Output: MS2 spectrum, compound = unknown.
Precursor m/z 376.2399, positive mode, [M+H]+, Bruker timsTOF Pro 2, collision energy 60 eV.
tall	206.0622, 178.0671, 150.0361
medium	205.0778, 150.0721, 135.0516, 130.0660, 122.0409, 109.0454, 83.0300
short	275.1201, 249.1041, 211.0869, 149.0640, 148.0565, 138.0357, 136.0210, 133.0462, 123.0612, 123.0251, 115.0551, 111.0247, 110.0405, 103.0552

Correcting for [M+H]+, the parent compound comes out at 376.2399 - 1.0073 = 375.2326 Da.
Formula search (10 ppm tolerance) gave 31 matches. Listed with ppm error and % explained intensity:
C21H30FN3O2 +1.1 ppm, 95%
C16H31ClFN7 +3.4 ppm, 81%
C16H33N5O3S +5.9 ppm, 53%
Taking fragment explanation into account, C21H30FN3O2 ranks highest (+1.1 ppm; RDBE 8).
Going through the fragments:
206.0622 C11H9FNO2+, loss of C10H22N2
178.0671 C10H9FNO+, loss of C11H22N2O
150.0721 C9H9FN+, loss of C12H22N2O2
150.0361 C8H5FNO+, loss of C13H26N2O
122.0409 C7H5FN+, loss of C14H26N2O2
Rough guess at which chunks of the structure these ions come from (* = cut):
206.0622 *C(=O)c1cc(N2CCCC2=O)ccc1F
178.0671 *c1cc(N2CCCC2=O)ccc1F
ID: CC(C)(C)CCN1CCN(C(=O)c2cc(N3CCCC3=O)ccc2F)CC1  FORMULA: C21H30FN3O2
